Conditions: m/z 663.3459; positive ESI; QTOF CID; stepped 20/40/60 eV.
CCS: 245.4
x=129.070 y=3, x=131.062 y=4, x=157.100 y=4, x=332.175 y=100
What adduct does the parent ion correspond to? [2M+H]+
Neutral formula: C21H21N3O
Formula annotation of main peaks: 332.175 C21H22N3O+, 157.100 C12H13+, 131.062 C8H7N2+
Annotation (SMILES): O=C(Cc1c[nH]c2ncccc12)NCC1CC12CCc1ccccc12
